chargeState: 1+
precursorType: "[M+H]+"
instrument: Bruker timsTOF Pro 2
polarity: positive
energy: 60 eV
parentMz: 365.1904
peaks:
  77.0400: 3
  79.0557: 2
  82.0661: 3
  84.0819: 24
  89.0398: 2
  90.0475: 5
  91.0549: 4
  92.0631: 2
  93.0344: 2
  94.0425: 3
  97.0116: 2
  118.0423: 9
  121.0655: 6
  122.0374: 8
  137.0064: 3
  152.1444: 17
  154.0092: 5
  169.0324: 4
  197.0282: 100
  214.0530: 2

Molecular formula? C19H28N2O3S
So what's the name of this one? N-(1-cyclopentylpiperidin-4-yl)-3-methanesulfonyl-4-methylbenzamide
Enter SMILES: Cc1ccc(C(=O)NC2CCN(C3CCCC3)CC2)cc1S(C)(=O)=O
